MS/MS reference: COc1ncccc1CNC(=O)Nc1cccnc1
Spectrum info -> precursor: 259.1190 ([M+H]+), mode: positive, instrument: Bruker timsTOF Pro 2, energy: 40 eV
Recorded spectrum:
mz,intensity,formula
68.0498,3,C4H6N+
78.0343,7,C5H4N+
92.0499,10,C6H6N+
93.0457,2,C5H5N2+
94.0655,2,C6H8N+
95.0610,30,C5H7N2+
121.0405,100,C6H5N2O+
122.0606,4,C7H8NO+
CCS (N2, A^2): 162.9
